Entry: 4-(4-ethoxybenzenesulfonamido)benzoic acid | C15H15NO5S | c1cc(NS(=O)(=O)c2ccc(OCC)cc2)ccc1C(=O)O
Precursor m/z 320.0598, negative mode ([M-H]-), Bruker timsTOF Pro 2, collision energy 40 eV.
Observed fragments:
{(108.0209,0.059)  (135.0333,0.024)  (143.0501,0.123)  (155.9886,0.027)  (156.0576,0.045)  (156.9969,0.033)  (182.0606,0.159)  (183.0684,0.684)  (227.0582,0.038)  (247.0303,1.000)}
